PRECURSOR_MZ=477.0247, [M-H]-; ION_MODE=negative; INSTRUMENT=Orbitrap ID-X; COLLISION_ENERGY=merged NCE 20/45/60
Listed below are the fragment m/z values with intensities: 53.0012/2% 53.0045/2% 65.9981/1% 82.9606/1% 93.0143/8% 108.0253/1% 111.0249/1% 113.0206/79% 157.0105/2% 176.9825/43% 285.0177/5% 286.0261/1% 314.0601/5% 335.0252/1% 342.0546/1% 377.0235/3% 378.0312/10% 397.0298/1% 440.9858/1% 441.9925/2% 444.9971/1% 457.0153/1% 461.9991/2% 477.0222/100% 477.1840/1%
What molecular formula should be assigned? C20H13ClF2N4O4S
Functional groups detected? methoxy; aniline nitrogen; sulfonamide; benzene ring; pyridine; pyrimidine; aryl fluoride
Library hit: PI3K/mTOR Inhibitor-2
Tentative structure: c1c(-c2cnc(OC)c(NS(=O)(=O)c3ccc(F)cc3F)c2)ccc2ncc(Cl)c(=O)n12
